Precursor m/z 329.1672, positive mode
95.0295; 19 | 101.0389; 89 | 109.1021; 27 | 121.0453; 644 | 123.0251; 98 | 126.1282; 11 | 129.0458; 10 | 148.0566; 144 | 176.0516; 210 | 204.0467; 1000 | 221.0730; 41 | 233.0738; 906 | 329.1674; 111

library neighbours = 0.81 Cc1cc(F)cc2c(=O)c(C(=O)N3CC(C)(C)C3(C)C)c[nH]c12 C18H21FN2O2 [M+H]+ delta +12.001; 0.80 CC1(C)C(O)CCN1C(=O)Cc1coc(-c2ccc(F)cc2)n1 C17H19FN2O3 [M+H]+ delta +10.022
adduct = [M+H]+
candidate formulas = C10H24N4O8 (+1.6 ppm), C19H21FN2O2 (+3.7 ppm), C14H27F2O4P (-4.8 ppm), C15H30Cl2O3 (+8.3 ppm); 42 CHNOPSFCl formulas within 10 ppm
formula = C19H21FN2O2
smiles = c1(-c2ccc(F)cc2)nc(CC(=O)N2CC(C)(C)C2C2CC2)co1
name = 1-(2-cyclopropyl-3,3-dimethylazetidin-1-yl)-2-[2-(4-fluorophenyl)-1,3-oxazol-4-yl]ethan-1-one
instrument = Bruker timsTOF Pro 2
collision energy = 20/40/60 eV combined
